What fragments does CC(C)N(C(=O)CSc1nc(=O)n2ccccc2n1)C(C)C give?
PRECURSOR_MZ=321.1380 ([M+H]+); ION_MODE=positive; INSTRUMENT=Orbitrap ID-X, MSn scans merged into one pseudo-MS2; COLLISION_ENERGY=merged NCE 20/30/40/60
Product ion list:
56.0130|29.2
85.9693|5.2
96.0443|25.1 "C5H6NO+"
102.1277|8.3 "C6H16N+"
132.0555|10.7
146.0349|5.5 "C7H4N3O+"
192.0226|30.7 "C8H6N3OS+"
220.0176|100.0 "C9H6N3O2S+"
